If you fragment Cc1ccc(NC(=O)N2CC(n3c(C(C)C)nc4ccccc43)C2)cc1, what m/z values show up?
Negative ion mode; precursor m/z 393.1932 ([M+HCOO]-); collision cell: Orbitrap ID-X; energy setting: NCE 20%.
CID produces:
- over 30%: 347.186 [C21H23N4O-]
- 5 to 30%: 159.092 [C10H11N2-] / 44.998
